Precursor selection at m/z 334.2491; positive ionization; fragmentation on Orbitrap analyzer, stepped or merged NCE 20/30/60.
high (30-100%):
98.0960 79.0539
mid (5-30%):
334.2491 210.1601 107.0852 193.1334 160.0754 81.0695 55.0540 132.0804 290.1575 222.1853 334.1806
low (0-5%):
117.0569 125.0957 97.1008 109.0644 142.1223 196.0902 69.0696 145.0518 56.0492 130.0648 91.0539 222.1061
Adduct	[M+H]+
Precursor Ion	C19H32N3O2+
Fragments	210.1601 C11H20N3O+, 193.1334 C11H17N2O+, 107.0852 C8H11+, 98.0960 C6H12N+, 79.0539 C6H7+
Formula	C19H31N3O2
Groups	amide
Smiles	CC(C)c1noc(C2(NC(=O)CCC3CCCC3)CCCCC2)n1
